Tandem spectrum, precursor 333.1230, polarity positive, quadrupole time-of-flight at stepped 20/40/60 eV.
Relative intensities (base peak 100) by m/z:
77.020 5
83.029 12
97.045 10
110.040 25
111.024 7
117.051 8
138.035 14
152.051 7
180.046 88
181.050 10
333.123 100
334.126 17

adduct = [M+H]+
formula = C15H16F4N2O2
groups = amide, benzene ring, piperidine, trifluoromethyl, aryl fluoride
smiles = CC(=O)Nc1ccc(F)c(C(=O)N2CCCC(C(F)(F)F)C2)c1
